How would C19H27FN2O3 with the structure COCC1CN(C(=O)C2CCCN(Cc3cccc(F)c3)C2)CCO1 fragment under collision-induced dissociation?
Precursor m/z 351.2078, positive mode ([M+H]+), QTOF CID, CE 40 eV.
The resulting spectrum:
| m/z | rel. int. | ion |
|---|---|---|
| 82.0651 | 26 | C5H8N+ |
| 109.0450 | 931 | C7H6F+ |
| 132.1020 | 52 | C6H14NO2+ |
| 152.0872 | 177 | C9H11FN+ |
| 164.0870 | 22 | C10H11FN+ |
| 192.1189 | 999 | C12H15FN+ |
| 220.1136 | 514 | C13H15FNO+ |
| 351.2084 | 111 | C19H28FN2O3+ |
CCS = 187.1
